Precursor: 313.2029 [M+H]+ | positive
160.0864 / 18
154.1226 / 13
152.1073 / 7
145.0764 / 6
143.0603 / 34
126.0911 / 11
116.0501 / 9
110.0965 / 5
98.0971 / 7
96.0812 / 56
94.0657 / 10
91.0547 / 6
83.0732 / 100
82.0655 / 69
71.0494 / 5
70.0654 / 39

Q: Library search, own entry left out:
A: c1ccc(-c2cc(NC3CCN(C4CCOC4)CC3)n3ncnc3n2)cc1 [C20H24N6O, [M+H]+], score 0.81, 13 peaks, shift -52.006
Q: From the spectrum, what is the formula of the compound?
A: C18H24N4O
Q: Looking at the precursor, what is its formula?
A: C18H25N4O+
Q: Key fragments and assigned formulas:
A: 160.0864 C9H10N3+; 154.1226 C9H16NO+; 143.0603 C9H7N2+; 126.0911 C7H12NO+; 96.0812 C6H10N+; 83.0732 C5H9N+; 82.0655 C5H8N+; 70.0654 C4H8N+
Q: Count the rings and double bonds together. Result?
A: 9
Q: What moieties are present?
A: tertiary amine; benzene ring; piperidine; pyrimidine
Q: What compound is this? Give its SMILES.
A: Cc1ccc2ncnc(NC3CCN(C4CCOC4)CC3)c2c1
Q: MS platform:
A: Bruker timsTOF Pro 2
Q: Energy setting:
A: 60 eV
Q: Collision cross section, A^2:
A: 172.7
